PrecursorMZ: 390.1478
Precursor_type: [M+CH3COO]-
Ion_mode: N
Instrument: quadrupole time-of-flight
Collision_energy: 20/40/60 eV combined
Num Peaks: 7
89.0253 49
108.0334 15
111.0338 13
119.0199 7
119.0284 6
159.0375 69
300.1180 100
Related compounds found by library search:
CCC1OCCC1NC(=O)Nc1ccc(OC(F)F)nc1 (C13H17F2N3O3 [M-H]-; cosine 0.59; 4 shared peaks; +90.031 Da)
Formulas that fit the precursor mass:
C17H18FN3O3 (+2.2 ppm), C10H26N3O5PS (+2.6 ppm), C12H27ClNO5P (+7.3 ppm); 55 CHNOPSFCl formulas within 10 ppm
From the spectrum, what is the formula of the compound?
C17H18FN3O3
functional_groups:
carboxylic acid, methoxy, tertiary amine, benzene ring, pyrimidine, aryl fluoride
Assigned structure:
c12cnc(COC)nc1CCN(C(C(=O)O)c1ccccc1F)C2
